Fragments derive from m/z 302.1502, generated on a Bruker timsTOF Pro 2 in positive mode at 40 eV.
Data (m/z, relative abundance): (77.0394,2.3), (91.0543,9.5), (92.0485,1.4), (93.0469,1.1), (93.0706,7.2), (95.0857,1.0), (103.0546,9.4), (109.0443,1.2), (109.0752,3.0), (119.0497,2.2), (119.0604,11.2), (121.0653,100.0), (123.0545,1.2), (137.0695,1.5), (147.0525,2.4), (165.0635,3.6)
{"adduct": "[M+H]+", "neutral_mass": "301.1426", "precursor_ion": "C16H20N3O3+", "fragments": "121.0653 C8H9O+; 119.0604 C7H7N2+; 91.0543 C7H7+", "formula": "C16H19N3O3", "rdbe": "9", "groups": "amide, furan, pyrazole", "smiles": "O=C(NC1CCCc2occc21)c1c[nH]nc1C1CCOC1"}
